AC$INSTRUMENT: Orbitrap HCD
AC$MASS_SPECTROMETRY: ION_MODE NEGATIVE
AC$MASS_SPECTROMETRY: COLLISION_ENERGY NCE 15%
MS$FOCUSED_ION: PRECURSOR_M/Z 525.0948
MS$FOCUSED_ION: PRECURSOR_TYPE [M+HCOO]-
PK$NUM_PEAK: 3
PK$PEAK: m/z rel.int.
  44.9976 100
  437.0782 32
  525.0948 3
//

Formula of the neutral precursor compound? C20H24N4O4S3
Proposed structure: Cc1nc(-c2cc(S(=O)(=O)N3CCC(C(=O)NCCc4cccs4)CC3)c(C)s2)no1
